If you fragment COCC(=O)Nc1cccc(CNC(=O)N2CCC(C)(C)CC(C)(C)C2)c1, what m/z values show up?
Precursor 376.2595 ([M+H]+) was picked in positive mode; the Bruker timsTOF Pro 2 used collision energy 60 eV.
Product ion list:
69.070 <22> [C5H9+]
83.049 <38> [C5H7O+]
83.085 <27> [C6H11+]
91.054 <52> [C7H7+]
106.066 <38> [C7H8N+]
107.073 <37> [C7H9N+]
110.073 <38>
118.066 <75> [C8H8N+]
120.081 <51> [C8H10N+]
135.068 <67> [C8H9NO+]
150.092 <66> [C9H12NO+]
156.175 <100> [C10H22N+]
CCS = 192.8
